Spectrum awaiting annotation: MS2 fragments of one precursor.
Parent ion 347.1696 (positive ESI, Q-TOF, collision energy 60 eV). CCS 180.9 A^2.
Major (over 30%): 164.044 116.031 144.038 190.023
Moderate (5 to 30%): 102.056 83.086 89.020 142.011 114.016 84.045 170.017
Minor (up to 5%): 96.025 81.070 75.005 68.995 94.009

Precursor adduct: [M+H]+
Molecular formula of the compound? C15H21F3N4O2
Q: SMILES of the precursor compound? C1CCCCC1N(CC(C)O)C(=O)Nc1ccc(C(F)(F)F)nn1
